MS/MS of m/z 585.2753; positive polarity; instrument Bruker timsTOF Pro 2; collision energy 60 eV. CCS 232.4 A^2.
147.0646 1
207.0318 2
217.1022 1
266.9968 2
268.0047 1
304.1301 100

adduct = [2M+Na]+
formula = C15H20FNO3
precursor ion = C30H40F2N2NaO6+
groups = amide; methoxy; benzene ring; aryl fluoride
smiles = COCC1(CCNC(=O)c2cc(F)ccc2OC)CC1
